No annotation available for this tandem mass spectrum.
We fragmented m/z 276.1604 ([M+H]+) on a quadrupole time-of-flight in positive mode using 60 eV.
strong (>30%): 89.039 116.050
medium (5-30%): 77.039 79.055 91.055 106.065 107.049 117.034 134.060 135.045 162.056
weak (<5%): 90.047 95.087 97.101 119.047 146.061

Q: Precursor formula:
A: C16H22NO3+
Q: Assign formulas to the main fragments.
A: 116.050 C8H6N+, 106.065 C7H8N+, 91.055 C7H7+, 89.039 C7H5+, 77.039 C6H5+
Q: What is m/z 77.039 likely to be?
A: C6H5+
Q: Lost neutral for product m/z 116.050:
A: C8H16O3
Q: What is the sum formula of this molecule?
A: C16H21NO3
Q: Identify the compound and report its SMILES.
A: O=C(Cc1cccc(C(=O)O)c1)NCC1CCCCC1
